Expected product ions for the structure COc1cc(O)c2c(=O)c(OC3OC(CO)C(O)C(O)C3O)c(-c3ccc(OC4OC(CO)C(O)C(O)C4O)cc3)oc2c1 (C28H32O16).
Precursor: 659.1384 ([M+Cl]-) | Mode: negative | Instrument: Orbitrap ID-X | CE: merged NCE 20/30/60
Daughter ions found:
165.0190:11 271.0602:14 283.0239:27 284.0318:12 298.0472:11 299.0551:100 461.1072:75 659.1339:12
